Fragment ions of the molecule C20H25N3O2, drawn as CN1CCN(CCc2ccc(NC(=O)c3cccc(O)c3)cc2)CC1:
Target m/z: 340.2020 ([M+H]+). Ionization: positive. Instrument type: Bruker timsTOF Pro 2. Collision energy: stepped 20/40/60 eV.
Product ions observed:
+++ (30-100%) | 121.0289 [C7H5O2+]	340.2031 [C20H26N3O2+]
++ (5-30%) | 93.0338 [C6H5O+]	120.0808 [C8H10N+]	240.1029 [C15H14NO2+]
+ (0-5%) | 121.0651	247.1448
